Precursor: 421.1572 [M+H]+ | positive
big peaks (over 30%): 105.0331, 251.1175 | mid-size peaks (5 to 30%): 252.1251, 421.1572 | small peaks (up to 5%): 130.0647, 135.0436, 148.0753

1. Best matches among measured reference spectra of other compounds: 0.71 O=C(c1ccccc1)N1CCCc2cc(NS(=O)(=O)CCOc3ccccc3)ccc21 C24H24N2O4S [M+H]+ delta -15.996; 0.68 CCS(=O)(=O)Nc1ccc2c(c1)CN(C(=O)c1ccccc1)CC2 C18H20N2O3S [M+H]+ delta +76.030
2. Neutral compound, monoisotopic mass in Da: 420.1508
3. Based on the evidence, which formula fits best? C24H24N2O3S
4. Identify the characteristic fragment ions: 105.0331 = benzoyl
5. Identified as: N-(1-benzoyl-1,2,3,4-tetrahydroquinolin-6-yl)-2,5-dimethylbenzene-1-sulfonamide
6. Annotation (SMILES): c1c(NS(=O)(=O)c2cc(C)ccc2C)ccc2c1CCCN2C(=O)c1ccccc1
7. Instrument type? Orbitrap ID-X
8. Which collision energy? NCE 30%
